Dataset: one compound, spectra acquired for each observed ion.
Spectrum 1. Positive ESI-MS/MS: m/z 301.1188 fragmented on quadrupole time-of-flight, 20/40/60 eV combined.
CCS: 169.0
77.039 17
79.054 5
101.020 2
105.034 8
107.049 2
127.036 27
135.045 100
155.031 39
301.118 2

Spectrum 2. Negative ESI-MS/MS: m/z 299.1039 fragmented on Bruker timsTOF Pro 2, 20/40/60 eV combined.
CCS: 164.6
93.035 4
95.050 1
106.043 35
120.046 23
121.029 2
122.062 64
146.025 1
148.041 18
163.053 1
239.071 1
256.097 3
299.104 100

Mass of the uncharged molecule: 300.1115 from 301.1188 as [M+H]+, 300.1112 from 299.1039 as [M-H]-.
Which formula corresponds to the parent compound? C16H16N2O4
MS2 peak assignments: from the [M+H]+ precursor, 135.045 C8H7O2+; 105.034 C7H5O+; 79.054 C6H7+; 77.039 C6H5+
SMILES: O=C(NCc1cccc(O)c1)NCc1ccc2c(c1)OCO2
